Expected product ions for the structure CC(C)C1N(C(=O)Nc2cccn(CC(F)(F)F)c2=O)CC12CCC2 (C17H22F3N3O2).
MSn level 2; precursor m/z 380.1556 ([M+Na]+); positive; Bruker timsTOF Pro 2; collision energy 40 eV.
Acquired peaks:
380.163 (5);
295.102 (4);
241.020 (100) = C8H5F3N2NaO2+;
156.083 (6);
123.106 (3) = C8H13N+;
112.027 (3);
77.037 (8)
CCS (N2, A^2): 188.0
